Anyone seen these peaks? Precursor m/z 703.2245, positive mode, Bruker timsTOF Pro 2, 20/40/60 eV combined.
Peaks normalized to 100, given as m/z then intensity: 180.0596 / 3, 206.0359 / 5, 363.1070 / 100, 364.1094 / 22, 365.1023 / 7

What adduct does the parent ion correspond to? [2M+Na]+. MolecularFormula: C15H18F2N4OS. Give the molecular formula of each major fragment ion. 206.0359 C7H9N3NaOS+, 180.0596 C8H9F2NNa+. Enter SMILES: CN(C)c1nc(CNC(=O)NCCc2c(F)cccc2F)cs1. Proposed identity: 1-[2-(2,6-difluorophenyl)ethyl]-3-{[2-(dimethylamino)-1,3-thiazol-4-yl]methyl}urea.
